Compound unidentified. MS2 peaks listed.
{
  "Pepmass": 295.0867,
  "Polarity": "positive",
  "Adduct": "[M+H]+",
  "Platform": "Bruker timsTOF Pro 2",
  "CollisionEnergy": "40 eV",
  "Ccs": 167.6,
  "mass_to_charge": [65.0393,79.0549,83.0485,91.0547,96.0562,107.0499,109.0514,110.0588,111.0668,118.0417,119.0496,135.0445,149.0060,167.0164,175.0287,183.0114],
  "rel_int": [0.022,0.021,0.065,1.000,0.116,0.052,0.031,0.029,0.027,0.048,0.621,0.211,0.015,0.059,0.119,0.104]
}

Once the [M+H]+ adduct is accounted for, M = 295.0867 - 1.0073 = 294.0794 Da.
48 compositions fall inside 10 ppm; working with C12H14N4O3S (+2.6 ppm; RDBE 8).
Peak-by-peak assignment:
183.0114 C8H7O3S+, loss of C4H8N4
175.0287 C4H7N4O2S+, loss of C8H8O
167.0164 C8H7O2S+, loss of C4H8N4O
119.0496 C8H7O+, loss of C4H8N4O2S
109.0514 C4H5N4+, loss of C8H10O3S
107.0499 C7H7O+, loss of C5H8N4O2S
96.0562 C4H6N3+, loss of C8H9NO3S
91.0547 C7H7+, loss of C5H8N4O3S; benzyl/tropylium
Verdict: O=S(=O)(NCCc1ncn[nH]1)c1cccc2c1OCC2 (formula C12H14N4O3S).
